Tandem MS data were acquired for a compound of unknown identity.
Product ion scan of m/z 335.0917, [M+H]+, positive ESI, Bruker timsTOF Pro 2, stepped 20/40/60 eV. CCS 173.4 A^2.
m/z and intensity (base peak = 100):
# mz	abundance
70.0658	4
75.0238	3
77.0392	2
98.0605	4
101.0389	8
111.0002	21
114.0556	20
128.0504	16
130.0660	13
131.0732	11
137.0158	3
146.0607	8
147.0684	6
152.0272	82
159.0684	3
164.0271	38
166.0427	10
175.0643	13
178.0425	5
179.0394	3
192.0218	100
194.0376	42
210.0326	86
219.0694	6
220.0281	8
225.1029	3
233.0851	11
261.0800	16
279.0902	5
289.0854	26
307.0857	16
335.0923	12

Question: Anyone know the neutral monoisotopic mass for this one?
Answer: 334.0833
Question: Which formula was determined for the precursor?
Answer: C15H16ClN4O3+
Question: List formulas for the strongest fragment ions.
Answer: 289.0854 C14H14ClN4O+; 220.0281 C10H7ClN3O+; 114.0556 C5H8NO2+; 111.0002 C6H4Cl+; 70.0658 C4H8N+
Question: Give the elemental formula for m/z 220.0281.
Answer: C10H7ClN3O+
Question: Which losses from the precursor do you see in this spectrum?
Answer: CH2O2 (formic acid (or H2O + CO)) to 289.0854
Question: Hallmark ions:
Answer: 77.0392 = phenyl, 70.0658 = pyrrolinium (proline/pyrrolidine immonium)
Question: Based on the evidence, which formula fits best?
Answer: C15H15ClN4O3
Question: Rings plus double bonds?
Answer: 10
Question: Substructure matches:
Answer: carboxylic acid, amide, benzene ring, pyrrolidine, aryl chloride
Question: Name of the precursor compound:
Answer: 1-[1-(2-chlorophenyl)-5-methyl-1H-1,2,3-triazole-4-carbonyl]pyrrolidine-2-carboxylic acid
Question: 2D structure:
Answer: Cc1c(C(=O)N2CCCC2C(=O)O)nnn1-c1ccccc1Cl
